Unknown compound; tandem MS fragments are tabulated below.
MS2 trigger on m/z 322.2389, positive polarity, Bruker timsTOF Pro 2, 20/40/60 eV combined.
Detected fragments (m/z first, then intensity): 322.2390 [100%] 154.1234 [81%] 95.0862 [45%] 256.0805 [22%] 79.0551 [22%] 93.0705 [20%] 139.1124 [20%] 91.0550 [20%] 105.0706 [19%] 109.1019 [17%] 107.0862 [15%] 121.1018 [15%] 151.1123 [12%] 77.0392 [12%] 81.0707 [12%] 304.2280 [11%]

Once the [M+H]+ adduct is accounted for, M = 322.2389 - 1.0073 = 321.2316 Da.
With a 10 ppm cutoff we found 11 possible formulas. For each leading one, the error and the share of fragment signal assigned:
C19H31NO3 +3.8 ppm, 94%
C17H28FN5 -3.9 ppm, 57%
C13H32N5O2P +7.0 ppm, 54%
C12H28FN7O2 +8.6 ppm, 54%
The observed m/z 154.1234 matches C9H16NO+, which is contained in C19H31NO3 and absent from C17H28FN5.
Since C19H31NO3 explains more fragment intensity than any rival, it was chosen (+3.8 ppm, RDBE 5).
Diagnostic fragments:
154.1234 C9H16NO+, loss of C10H16O2
139.1124 C9H15O+, loss of C10H17NO2
95.0862 C7H11+, loss of C12H21NO3
93.0705 C7H9+, loss of C12H23NO3
79.0551 C6H7+, loss of C13H25NO3
The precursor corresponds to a C19H31NO3 species with structure O=C(CC1CC2CCC1C2)NC(C1CC1)C1(CO)CCOCC1.
